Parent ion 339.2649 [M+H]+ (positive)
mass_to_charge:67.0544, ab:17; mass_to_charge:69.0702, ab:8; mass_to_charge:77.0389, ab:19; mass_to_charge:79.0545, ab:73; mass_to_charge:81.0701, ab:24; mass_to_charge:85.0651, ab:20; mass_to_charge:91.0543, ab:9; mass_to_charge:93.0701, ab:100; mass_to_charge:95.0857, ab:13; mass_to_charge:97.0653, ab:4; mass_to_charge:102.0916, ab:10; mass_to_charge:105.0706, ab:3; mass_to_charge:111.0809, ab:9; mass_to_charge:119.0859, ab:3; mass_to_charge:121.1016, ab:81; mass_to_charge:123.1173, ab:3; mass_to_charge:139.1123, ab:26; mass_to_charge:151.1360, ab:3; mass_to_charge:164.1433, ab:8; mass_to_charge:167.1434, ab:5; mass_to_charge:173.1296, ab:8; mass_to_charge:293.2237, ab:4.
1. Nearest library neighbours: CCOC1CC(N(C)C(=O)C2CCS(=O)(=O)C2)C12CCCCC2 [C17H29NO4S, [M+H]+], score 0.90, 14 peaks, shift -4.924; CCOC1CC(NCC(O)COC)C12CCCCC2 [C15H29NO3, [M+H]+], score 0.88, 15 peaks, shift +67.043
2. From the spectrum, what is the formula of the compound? C19H34N2O3
3. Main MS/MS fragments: 139.1123 C9H15O+; 121.1016 C9H13+; 93.0701 C7H9+; 85.0651 C5H9O+; 81.0701 C6H9+; 79.0545 C6H7+; 77.0389 C6H5+; 67.0544 C5H7+
4. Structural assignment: CCOC1CC(N(C)CC(=O)NCC2CCOC2)C12CCCCC2
5. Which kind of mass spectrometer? Bruker timsTOF Pro 2
6. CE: 40 eV
7. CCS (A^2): 187.2
